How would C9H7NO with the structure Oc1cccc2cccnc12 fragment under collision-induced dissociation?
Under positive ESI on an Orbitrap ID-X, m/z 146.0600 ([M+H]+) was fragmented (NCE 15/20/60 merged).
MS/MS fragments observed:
BIG PEAKS (above 30% of base peak): 146.0601 [C9H8NO+] | MID-SIZE PEAKS (5-30%): 91.0541 95.0491 117.0573 [C8H7N+] 118.0651 [C8H8N+] 128.0495 [C9H6N+] | SMALL PEAKS (below 5%): 77.0385 [C6H5+] 101.0386 119.0491
